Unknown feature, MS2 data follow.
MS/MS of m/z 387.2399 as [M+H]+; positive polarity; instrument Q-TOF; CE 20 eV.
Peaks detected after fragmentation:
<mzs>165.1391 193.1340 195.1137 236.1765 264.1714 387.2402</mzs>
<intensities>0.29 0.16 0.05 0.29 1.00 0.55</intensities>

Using [M+H]+, the arithmetic 387.2399 - 1.0073 gives 386.2326 Da for M.
My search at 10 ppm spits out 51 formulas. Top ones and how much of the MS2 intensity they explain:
C14H30N10OS +0.4 ppm, 100%
C18H31FN4O4 -0.8 ppm, 100%
C19H35N2O4P -2.1 ppm, 100%
C21H30N4O3 +2.2 ppm, 100%
C20H35ClN2O3 -2.6 ppm, 100%
Tie-break: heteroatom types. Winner C21H30N4O3 (+2.2 ppm, RDBE 9); runner-up C14H30N10OS needs more element kinds.
Subformula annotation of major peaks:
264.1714 C14H22N3O2+, loss of C7H9NO
236.1765 C13H22N3O+, loss of C8H9NO2
195.1137 C10H15N2O2+, loss of C11H16N2O
193.1340 C11H17N2O+, loss of C10H14N2O2
165.1391 C10H17N2+, loss of C11H14N2O3
Interpreted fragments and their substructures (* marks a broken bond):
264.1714 *C(=O)CN(C)C(=O)Cc1c(C)nn(CC(C)C)c1C
236.1765 *CN(C)C(=O)Cc1c(C)nn(CC(C)C)c1C
195.1137 *N(C)CC(=O)Nc1ccc(OC)cc1
193.1340 *C(=O)Cc1c(C)nn(CC(C)C)c1C
Pretty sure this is COc1ccc(NC(=O)CN(C)C(=O)Cc2c(C)nn(CC(C)C)c2C)cc1 - formula checks out as C21H30N4O3.
